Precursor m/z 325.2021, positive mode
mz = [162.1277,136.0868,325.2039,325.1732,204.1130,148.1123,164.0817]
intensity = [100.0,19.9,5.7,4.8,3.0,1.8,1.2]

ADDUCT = [M+H]+
CANDIDATE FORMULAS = C19H24N4O (-0.6 ppm), C19H32S2 (+0.9 ppm), C11H26ClFN8 (-1.5 ppm), C18H28O5 (+3.5 ppm), C16H25FN4O2 (-4.1 ppm); 12 CHNOPSFCl formulas within 5 ppm
FORMULA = C19H24N4O
RDBE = 10
SMILES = CCC(Nc1ccc(C)cc1C)C(=O)NN=Cc1cccc(C)n1
NAME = 2-(2,4-dimethylanilino)-N'-[(6-methyl-2-pyridinyl)methylene]butanohydrazide
INSTRUMENT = Orbitrap ID-X
COLLISION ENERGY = NCE 20%
